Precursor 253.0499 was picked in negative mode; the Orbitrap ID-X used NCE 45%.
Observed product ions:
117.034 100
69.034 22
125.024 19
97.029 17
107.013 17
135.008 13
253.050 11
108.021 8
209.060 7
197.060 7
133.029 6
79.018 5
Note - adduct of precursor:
[M-H]-
MolecularFormula:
C15H10O4
Structure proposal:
O=c1cc(-c2ccccc2O)oc2ccc(O)cc12
Can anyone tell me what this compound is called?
6,2'-Dihydroxyflavone
